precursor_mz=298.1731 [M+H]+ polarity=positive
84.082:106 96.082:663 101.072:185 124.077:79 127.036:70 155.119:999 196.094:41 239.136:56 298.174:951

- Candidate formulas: C17H25ClFN (-0.4 ppm), C15H21F2N3O (+1.9 ppm), C12H22F3N3O2 (-2.0 ppm), C9H23N5O6 (+3.3 ppm), C18H20FN3 (+5.7 ppm); 17 CHNOPSFCl formulas within 10 ppm
- Formula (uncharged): C15H21F2N3O
- Which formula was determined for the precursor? C15H22F2N3O+
- Annotated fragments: 155.119 C8H15N2O+; 101.072 C4H9N2O+; 96.082 C6H10N+
- Output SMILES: CNC(=O)CN1CCC(NCc2cccc(F)c2F)CC1
- Which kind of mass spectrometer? Bruker timsTOF Pro 2
- Collision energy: stepped 20/40/60 eV
- CCS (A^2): 166.5
